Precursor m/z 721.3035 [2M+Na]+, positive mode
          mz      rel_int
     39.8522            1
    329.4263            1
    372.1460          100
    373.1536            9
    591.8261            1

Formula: C18H24ClN3O2
Precursor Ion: C36H48Cl2N6NaO4+
Instrument: Bruker timsTOF Pro 2
Collision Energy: 40 eV
Ccs: 260.5
